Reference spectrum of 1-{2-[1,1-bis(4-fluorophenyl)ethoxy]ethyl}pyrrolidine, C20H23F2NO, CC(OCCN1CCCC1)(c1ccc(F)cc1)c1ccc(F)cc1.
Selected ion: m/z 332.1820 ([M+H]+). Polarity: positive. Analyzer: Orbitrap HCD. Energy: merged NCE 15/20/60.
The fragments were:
116.107 | 0.298 "C6H14NO+"
121.045 | 0.604 "C8H6F+"
177.070 | 0.072 "C14H9+"
196.068 | 0.049 "C14H9F+"
197.076 | 0.144 "C14H10F+"
201.051 | 0.020 "C13H7F2+"
202.059 | 0.051 "C13H8F2+"
215.067 | 0.023 "C14H9F2+"
217.082 | 1.000 "C14H11F2+"
